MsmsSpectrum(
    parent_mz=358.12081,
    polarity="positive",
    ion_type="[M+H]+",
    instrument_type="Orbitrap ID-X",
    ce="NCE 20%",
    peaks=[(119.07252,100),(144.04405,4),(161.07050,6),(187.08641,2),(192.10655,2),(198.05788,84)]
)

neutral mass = 357.1147
candidate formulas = C10H18ClF2N7O3 (+2.1 ppm), C18H19N3O3S (-3.3 ppm), C14H21ClN5O2P (+3.9 ppm); 44 CHNOPSFCl formulas within 5 ppm
formula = C18H19N3O3S
precursor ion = C18H20N3O3S+
groups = amide; aniline nitrogen; nitrile; sulfonamide; benzene ring
smiles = CS(=O)(=O)Nc1ccccc1C(C)NC(=O)c1cccc(CC#N)c1
